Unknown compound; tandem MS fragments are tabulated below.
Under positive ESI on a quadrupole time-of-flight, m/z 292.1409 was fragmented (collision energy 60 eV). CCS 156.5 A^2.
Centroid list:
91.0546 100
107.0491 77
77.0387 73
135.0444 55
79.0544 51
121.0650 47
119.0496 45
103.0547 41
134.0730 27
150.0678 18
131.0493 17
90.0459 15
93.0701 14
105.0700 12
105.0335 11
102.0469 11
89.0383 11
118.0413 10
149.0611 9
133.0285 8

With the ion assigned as [M+H]+, the free molecule has mass 292.1409 - 1.0073 = 291.1336.
A 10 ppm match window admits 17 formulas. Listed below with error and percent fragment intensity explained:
C13H17N5O3 +1.7 ppm, 100%
C11H19F2N5S +2.4 ppm, 82%
C8H18ClN9O +4.6 ppm, 80%
C11H14FN9 -6.9 ppm, 86%
C13H17F4N3 -7.7 ppm, 85%
Result: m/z 135.0444 explained (C8H7O2+, C13H17N5O3); not explained (C11H14FN9).
Taking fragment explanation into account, C13H17N5O3 ranks highest (+1.7 ppm; RDBE 8).
Breaking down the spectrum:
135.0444 C8H7O2+, loss of C5H11N5O
131.0493 C9H7O+, loss of C4H11N5O2
121.0650 C8H9O+, loss of C5H9N5O2; methoxybenzyl
119.0496 C8H7O+, loss of C5H11N5O2
107.0491 C7H7O+, loss of C6H11N5O2; hydroxybenzyl
103.0547 C8H7+, loss of C5H11N5O3
91.0546 C7H7+, loss of C6H11N5O3; benzyl/tropylium
79.0544 C6H7+, loss of C7H11N5O3
77.0387 C6H5+, loss of C7H13N5O3; phenyl
Substructures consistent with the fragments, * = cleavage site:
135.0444 *c1ccc(OC)c(OC)c1
The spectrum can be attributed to N-[2-(3,4-dimethoxyphenyl)ethyl]-2-(1H-1,2,3,4-tetrazol-1-yl)acetamide, C13H17N5O3, COc1ccc(CCNC(=O)Cn2cnnn2)cc1OC.
